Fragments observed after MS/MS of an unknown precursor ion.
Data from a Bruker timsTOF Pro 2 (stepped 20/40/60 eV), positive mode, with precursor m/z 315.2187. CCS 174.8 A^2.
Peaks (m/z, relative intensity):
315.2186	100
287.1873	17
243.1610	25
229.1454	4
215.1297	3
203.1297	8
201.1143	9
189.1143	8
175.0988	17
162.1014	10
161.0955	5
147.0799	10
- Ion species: [M+H]+
- Neutral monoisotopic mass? 314.2107
- Identify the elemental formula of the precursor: C18H27N4O+
- Annotated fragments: 287.1873 C16H23N4O+, 243.1610 C14H19N4+, 229.1454 C13H17N4+, 215.1297 C12H15N4+, 203.1297 C11H15N4+, 201.1143 C11H13N4+, 189.1143 C10H13N4+, 175.0988 C9H11N4+
- Interpret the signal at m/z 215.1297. C12H15N4+
- Neutral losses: C2H4 (ethylene) to 287.1873
- Formula: C18H26N4O
- What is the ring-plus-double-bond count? 8
- Detected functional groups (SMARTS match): aniline nitrogen, pyridine, pyrazole
- SMILES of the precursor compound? Cc1nn(C)c2nccc(N3CCCC(OC4CCC4)CC3)c12
- Name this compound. 4-cyclobutoxy-1-{1,3-dimethyl-1H-pyrazolo[3,4-b]pyridin-4-yl}azepane
